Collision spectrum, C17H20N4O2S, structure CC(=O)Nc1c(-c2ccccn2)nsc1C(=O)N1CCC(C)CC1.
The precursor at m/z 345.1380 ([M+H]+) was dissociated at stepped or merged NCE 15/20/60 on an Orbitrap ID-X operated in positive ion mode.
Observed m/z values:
98.006 5
100.112 17 C6H14N+
105.045 3
161.017 8 C8H5N2S+
162.024 8 C8H6N2S+
175.032 4
176.028 6 C8H6N3S+
202.043 30 C10H8N3S+
204.023 17 C9H6N3OS+
228.023 3 C11H6N3OS+
246.033 100 C11H8N3O2S+
303.128 3 C15H19N4OS+
345.137 8 C17H21N4O2S+
